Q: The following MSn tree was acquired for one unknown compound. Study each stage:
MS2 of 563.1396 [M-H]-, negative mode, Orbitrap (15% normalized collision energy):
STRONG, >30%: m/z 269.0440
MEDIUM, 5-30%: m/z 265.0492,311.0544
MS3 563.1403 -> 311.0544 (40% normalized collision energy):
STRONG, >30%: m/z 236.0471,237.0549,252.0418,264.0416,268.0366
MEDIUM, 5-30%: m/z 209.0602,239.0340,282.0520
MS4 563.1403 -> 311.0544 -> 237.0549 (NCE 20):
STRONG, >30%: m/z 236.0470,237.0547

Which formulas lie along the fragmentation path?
C26H27O14- -(C9H16O8)-> C17H11O6- -(C2H2O3)-> C15H9O3-
Question: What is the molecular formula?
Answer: C26H28O14
Question: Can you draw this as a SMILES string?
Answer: O=C1c2ccccc2C(=O)c2c1cc(OC1OC(COC3OCC(O)C(O)C3O)C(O)C(O)C1O)c(CO)c2O
Question: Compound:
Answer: Lucidin-3-O-primveroside
Question: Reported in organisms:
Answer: Rubia tinctorum, Rubia yunnanensis, among others
